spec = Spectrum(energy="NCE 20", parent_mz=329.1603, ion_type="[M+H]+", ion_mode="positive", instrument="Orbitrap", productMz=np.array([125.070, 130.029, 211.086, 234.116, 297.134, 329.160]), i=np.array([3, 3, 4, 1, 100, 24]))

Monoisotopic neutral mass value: 328.1535
Formula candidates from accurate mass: C14H24ClF3N2O (+0.3 ppm), C9H24N6O5S (+0.4 ppm), C17H20N4O3 (-1.6 ppm), C10H17FN10O2 (+3.1 ppm), C17H23ClF2N2 (+3.8 ppm); 23 CHNOPSFCl formulas within 5 ppm
Elemental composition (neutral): C17H20N4O3
Major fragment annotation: 297.134 C16H17N4O2+; 211.086 C13H11N2O+
2D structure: c1c(C#N)cccc1C(=O)N1CCC2C(C1)NC(=O)N2CCOC
